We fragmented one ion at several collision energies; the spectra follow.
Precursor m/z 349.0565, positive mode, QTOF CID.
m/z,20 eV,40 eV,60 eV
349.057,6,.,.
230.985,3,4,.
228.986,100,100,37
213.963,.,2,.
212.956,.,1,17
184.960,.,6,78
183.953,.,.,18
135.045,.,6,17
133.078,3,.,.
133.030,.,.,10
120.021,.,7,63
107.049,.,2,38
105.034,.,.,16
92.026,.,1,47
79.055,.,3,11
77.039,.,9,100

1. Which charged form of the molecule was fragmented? [M+H]+
2. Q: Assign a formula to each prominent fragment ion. 228.986 C9H10BrO2+; 184.960 C7H6BrO+; 135.045 C8H7O2+; 107.049 C7H7O+; 105.034 C7H5O+
3. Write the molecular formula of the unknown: C13H18BrFN2O3
4. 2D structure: COc1cc(CNC(=O)NCCCF)cc(Br)c1OC
